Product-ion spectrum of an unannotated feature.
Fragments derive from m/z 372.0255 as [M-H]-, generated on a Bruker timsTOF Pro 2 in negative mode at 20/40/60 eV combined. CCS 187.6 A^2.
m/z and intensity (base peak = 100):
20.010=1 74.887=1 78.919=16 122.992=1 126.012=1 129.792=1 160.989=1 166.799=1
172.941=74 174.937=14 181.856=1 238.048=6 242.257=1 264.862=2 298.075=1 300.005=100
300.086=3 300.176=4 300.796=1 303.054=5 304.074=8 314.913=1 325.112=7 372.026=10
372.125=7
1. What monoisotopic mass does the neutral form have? 373.0325
2. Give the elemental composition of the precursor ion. C15H16BrFNO4-
3. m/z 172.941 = C6H3BrF-
4. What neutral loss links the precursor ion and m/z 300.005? C3H4O2
5. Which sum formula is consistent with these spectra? C15H17BrFNO4
6. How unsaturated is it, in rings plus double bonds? 7
7. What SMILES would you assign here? c1cc(Br)c(F)cc1C(=O)N(CCC(=O)O)CC1CCCO1
